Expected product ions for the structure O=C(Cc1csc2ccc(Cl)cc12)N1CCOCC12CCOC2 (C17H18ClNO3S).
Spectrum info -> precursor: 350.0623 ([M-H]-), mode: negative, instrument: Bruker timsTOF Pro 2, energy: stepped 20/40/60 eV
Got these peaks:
**abundant (>30%)** 350.062, 206.968, 180.988
**less abundant (5-30%)** 224.978
